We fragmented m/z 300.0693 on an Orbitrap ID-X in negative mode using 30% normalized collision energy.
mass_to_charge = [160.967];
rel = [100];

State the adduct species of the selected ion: [M-H]-. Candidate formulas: C11H16ClN5OS (+0.6 ppm), C9H15N7OS2 (-4.6 ppm), C7H14F2N5O4P (+4.7 ppm); 23 CHNOPSFCl formulas within 5 ppm. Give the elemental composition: C11H16ClN5OS.
